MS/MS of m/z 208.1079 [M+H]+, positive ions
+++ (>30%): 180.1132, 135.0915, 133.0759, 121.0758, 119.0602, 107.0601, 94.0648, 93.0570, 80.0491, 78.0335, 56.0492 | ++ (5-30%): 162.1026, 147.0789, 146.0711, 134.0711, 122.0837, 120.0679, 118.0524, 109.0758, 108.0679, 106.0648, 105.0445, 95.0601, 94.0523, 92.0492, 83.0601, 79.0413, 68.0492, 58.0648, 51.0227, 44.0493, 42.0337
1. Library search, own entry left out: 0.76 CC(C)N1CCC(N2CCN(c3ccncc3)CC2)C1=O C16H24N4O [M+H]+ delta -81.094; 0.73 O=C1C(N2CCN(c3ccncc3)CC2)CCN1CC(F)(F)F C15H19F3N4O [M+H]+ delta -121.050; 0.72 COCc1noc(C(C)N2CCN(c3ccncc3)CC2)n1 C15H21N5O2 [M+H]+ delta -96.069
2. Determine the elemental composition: C10H13N3O2
3. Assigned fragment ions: 180.1132 C9H14N3O+, 135.0915 C8H11N2+, 133.0759 C8H9N2+, 121.0758 C7H9N2+, 107.0601 C6H7N2+, 80.0491 C5H6N+, 78.0335 C5H4N+, 56.0492 C3H6N+
4. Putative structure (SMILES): O=C(O)c1cc(N2CCNCC2)ccn1
5. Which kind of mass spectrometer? Orbitrap ID-X
6. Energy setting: NCE 60%
